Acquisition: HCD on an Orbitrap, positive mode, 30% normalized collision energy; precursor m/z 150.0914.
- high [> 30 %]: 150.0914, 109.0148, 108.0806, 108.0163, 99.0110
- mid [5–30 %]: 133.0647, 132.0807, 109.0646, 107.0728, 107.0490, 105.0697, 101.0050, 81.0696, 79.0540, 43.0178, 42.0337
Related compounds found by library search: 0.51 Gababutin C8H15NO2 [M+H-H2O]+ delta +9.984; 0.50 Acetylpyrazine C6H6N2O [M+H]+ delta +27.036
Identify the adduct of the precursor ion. [M+H-H2O]+
What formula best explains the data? C9H13NO2
Which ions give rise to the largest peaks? 109.0646 C7H9O+; 108.0806 C7H10N+; 107.0728 C7H9N+; 107.0490 C7H7O+; 105.0697 C8H9+; 81.0696 C6H9+; 79.0540 C6H7+; 42.0337 C2H4N+
Loss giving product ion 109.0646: C2H3N
Deduced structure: CC(=O)C1=C(C)NC(C)CC1=O
Identified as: (2R)-5-acetyl-2,6-dimethyl-2,3-dihydro-1H-pyridin-4-one
